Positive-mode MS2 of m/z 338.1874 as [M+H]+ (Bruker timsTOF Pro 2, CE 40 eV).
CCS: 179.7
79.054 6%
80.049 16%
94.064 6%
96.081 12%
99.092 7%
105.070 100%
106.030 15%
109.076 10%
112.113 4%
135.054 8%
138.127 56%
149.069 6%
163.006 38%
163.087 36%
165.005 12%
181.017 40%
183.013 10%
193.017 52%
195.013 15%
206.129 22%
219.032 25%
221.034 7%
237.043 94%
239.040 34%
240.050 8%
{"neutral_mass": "337.1790", "formula": "C20H23N3O2", "fragments": "206.129 C11H16N3O+; 163.087 C9H11N2O+; 135.054 C7H7N2O+; 109.076 C6H9N2+; 106.030 C6H4NO+; 105.070 C8H9+; 96.081 C6H10N+; 80.049 C5H6N+", "rdbe": "11", "smiles": "CC(C(=O)N1CCCN(C(=O)c2ccncc2)CC1)c1ccccc1"}
